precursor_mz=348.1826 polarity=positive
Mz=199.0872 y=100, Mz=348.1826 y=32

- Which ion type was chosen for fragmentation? [M+H]+
- What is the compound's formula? C20H21N5O
- What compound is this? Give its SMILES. Cc1cc(C)n(-c2ccc(C(=O)N3CCC(c4ncccn4)C3)cc2)n1
- Instrument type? Bruker timsTOF Pro 2
- Which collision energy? 20 eV
- Collision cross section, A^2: 195.2
